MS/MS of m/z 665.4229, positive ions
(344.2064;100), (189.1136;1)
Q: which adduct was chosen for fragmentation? [2M+Na]+. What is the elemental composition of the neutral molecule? C16H27N5O2. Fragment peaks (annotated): 344.2064 C16H27N5NaO2+. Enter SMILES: Cc1nc(C2CCCN(C(=O)CNC(=O)CCC(C)C)C2)n[nH]1. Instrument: Bruker timsTOF Pro 2. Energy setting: 60 eV. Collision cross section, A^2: 250.3.
